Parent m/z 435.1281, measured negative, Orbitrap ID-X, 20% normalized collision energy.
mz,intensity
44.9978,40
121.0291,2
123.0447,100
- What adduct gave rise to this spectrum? [M+HCOO]-
- Formulas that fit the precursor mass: C10H20F2N6O8 (-3.0 ppm), C15H29Cl2FN2O2S (-3.0 ppm), C12H23FN2O11 (+3.4 ppm), C20H22O8 (-4.0 ppm); 72 CHNOPSFCl formulas within 5 ppm
- MolecularFormula: C20H22O8
- Biosynthetic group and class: Shikimates and Phenylpropanoids > Phenolic acids (C6-C1) > Simple phenolic acids
- Which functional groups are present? ester; alcohol; glycoside; benzene ring
- Compound: Populin
- Resolved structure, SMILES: O=C(OCC1OC(Oc2ccccc2CO)C(O)C(O)C1O)c1ccccc1
- Note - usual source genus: Populus
